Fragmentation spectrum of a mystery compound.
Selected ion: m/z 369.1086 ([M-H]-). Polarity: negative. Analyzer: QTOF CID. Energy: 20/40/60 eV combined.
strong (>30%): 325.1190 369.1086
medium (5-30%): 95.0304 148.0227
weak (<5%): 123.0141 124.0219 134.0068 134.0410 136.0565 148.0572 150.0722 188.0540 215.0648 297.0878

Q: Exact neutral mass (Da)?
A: 370.1151
Q: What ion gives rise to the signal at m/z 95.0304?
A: C6H4F-
Q: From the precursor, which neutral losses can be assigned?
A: CO2 (carbon dioxide) to 325.1190
Q: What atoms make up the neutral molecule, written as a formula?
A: C20H19FN2O2S
Q: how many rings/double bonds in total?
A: 12
Q: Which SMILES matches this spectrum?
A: O=C(O)c1cc(F)ccc1CN1CCC(c2nc3ccccc3s2)CC1
